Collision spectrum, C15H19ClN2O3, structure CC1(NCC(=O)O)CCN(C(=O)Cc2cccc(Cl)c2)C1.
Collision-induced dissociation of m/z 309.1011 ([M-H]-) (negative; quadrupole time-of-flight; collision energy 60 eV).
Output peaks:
# BIG PEAKS (30-100%)
157.098 [C7H13N2O2-]
# MID-SIZE PEAKS (5-30%)
150.995 [C8H4ClO-] / 95.061 [C5H7N2-] / 109.077 [C6H9N2-]
# SMALL PEAKS (0-5%)
80.052 [C5H6N-] / 145.055
